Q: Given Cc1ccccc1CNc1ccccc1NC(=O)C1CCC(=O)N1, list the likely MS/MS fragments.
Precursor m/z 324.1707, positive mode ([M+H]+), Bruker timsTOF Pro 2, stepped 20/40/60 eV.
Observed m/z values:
77.039	9	C6H5+
79.054	8	C6H7+
103.055	7	C8H7+
105.070	100	C8H9+
213.140	5	C14H17N2+
306.161	5	C19H20N3O+
324.171	4	C19H22N3O2+
CCS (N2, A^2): 177.2
